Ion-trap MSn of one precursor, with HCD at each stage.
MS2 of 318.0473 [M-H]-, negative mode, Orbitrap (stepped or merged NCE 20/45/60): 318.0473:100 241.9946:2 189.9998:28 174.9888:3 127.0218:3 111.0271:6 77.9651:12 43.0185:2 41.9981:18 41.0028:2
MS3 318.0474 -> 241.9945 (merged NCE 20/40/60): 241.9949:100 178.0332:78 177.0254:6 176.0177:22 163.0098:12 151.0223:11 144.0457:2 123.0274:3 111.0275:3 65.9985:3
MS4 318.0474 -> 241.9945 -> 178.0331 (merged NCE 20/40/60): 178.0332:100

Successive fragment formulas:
C12H16NO5S2- -(C3H8O2)-> C9H8NO3S2-
What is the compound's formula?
C12H17NO5S2
Annotated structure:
Cc1cc(S(=O)(=O)NC(=O)CC2OCCCO2)sc1C
What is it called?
N-[(4,5-dimethylthiophen-2-yl)sulfonyl]-2-(1,3-dioxan-2-yl)acetamide
